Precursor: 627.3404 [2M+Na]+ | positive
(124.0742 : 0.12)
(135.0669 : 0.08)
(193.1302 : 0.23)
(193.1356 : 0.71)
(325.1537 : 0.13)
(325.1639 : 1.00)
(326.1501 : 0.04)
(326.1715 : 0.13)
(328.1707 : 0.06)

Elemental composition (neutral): C16H22N4O2
Best-matching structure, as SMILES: c1(C(C)C)cnc(CN2CCCC2c2noc(C3CC3)n2)o1
Instrument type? Bruker timsTOF Pro 2
Which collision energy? 40 eV
CCS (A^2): 248.0
